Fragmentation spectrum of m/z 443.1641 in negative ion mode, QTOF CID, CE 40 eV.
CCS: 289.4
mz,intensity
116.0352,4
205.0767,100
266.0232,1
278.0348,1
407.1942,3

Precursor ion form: [M+Cl]-
What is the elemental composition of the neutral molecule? C26H24N4O
Lost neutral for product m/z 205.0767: C12H15ClN2O
Structure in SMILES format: O=C(NC1CCN(Cc2ccccc2)C1)c1cc(-c2cccnc2)nc2ccccc12
Compound: N-(1-benzylpyrrolidin-3-yl)-2-(pyridin-3-yl)quinoline-4-carboxamide
